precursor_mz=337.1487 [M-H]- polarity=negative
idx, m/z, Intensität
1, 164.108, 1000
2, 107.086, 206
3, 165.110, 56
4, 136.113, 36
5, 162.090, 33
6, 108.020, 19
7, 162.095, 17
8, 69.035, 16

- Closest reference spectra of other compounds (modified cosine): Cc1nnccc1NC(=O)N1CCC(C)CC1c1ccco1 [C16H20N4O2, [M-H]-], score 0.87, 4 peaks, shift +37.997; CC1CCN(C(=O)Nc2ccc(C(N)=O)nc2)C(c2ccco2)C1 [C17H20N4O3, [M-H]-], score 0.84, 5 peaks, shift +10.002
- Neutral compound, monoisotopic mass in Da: 338.1554
- Formula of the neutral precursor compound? C16H20F2N4O2
- Precursor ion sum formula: C16H19F2N4O2-
- Main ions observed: 164.108 C10H14NO-; 136.113 C9H14N-; 107.086 C8H11-
- Interpret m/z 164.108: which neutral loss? C6H5F2N3O
- Which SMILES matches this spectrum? O=C(Nc1cnn(CC(F)F)c1)N1CCCCCC1c1ccco1
- Instrument: Bruker timsTOF Pro 2
- Which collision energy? 40 eV
- Collision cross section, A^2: 184.0
